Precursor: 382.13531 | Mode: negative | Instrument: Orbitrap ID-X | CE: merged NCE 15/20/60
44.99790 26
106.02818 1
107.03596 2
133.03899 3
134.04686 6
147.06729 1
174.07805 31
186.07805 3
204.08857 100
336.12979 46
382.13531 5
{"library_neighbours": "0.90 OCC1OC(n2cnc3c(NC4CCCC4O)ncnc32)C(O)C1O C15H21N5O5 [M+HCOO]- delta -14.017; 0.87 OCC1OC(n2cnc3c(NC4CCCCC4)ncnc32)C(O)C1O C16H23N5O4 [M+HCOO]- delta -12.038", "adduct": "[M+HCOO]-", "formula": "C14H19N5O5", "fragments": "336.12979 C14H18N5O5-; 204.08857 C9H10N5O-; 174.07805 C8H8N5-", "neutral_losses": "CH2O2 (formic acid from the adduct) to 336.12979", "diagnostic_ions": "134.04686 = deprotonated adenine", "groups": "alcohol, imidazole, pyrimidine", "smiles": "OCC1OC(n2cnc3c(NC4CCOC4)ncnc32)C(O)C1O", "name": "Tecadenoson"}
